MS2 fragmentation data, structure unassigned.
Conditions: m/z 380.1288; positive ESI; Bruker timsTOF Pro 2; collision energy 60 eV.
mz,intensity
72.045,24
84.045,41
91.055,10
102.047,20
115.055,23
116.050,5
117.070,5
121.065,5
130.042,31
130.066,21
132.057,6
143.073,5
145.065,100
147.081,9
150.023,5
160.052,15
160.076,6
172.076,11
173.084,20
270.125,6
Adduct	[M+H]+
Neutral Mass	379.1202
Precursor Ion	C17H22N3O5S+
Fragments	145.065 C10H9O+; 115.055 C9H7+; 102.047 C8H6+; 84.045 C4H6NO+; 72.045 C3H6NO+
Diagnostic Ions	91.055 = benzyl/tropylium
Formula	C17H21N3O5S
Rdbe	9
Groups	methoxy, sulfonamide, benzene ring, morpholine
Smiles	N1(S(C)(=O)=O)CCOC(c2nnc(C3CC3c3cccc(OC)c3)o2)C1
Name	4-methanesulfonyl-2-{5-[2-(3-methoxyphenyl)cyclopropyl]-1,3,4-oxadiazol-2-yl}morpholine
